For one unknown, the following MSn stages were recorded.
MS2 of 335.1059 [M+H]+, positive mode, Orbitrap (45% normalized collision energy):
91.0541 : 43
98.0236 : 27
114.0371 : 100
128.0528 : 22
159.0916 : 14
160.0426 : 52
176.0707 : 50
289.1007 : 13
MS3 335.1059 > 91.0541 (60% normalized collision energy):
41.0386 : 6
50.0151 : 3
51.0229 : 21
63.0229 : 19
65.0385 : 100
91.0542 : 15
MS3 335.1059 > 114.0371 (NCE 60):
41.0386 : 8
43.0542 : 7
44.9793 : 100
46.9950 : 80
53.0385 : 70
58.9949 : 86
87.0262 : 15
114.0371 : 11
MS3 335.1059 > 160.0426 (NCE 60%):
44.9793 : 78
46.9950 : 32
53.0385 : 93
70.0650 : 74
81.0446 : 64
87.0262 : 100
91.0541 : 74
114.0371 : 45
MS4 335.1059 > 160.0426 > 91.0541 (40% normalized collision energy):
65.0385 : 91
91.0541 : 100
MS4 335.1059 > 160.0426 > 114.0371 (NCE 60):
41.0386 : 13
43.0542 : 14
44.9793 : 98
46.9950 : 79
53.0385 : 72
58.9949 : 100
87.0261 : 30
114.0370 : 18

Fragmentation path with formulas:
C16H19N2O4S+ -(C9H12N2O4S)-> C7H7+
C16H19N2O4S+ -(C11H11NO4)-> C5H8NS+
C16H19N2O4S+ -(C10H9NO2)-> C6H10NO2S+ -(CH2O2)-> C5H8NS+
- Molecular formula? C16H18N2O4S
- Structural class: Organic acids and derivatives > Carboxylic acids and derivatives > Amino acids, peptides, and analogues
- Biosynthetic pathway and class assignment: Amino acids and Peptides / β-lactams
- Inferred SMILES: CC1(C)SC2C(NC(=O)Cc3ccccc3)C(=O)N2C1C(=O)O
- Library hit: penicillin g
